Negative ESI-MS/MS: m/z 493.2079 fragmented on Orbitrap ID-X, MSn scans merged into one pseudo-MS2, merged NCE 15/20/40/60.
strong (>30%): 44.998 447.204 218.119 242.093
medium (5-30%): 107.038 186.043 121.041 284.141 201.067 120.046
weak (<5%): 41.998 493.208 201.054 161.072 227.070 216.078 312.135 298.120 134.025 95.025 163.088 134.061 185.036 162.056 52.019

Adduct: [M+HCOO]-
Formula: C25H28N4O4
Fragments: 447.204 C25H27N4O4-; 284.141 C16H18N3O2-; 242.093 C13H12N3O2-; 218.119 C13H16NO2-; 201.067 C11H9N2O2-; 186.043 C10H6N2O2-; 121.041 C6H5N2O-; 107.038 C6H5NO-
Smiles: O(C)c1cccc(CNC(=O)C2CCCN(c3ccc(=O)n(-c4ccc(OC)cc4)n3)C2)c1
Name: 1-[1-(4-METHOXYPHENYL)-6-OXO-1,6-DIHYDROPYRIDAZIN-3-YL]-N-[(3-METHOXYPHENYL)METHYL]PIPERIDINE-3-CARBOXAMIDE
